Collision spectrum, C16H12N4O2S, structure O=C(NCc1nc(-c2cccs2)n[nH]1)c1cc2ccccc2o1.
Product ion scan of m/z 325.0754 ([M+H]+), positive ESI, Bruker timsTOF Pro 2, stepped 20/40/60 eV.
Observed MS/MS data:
89.0392/419
110.0064/332
145.0290/999
162.0557/69
164.0282/581
207.0340/49
307.0656/74
325.0761/565
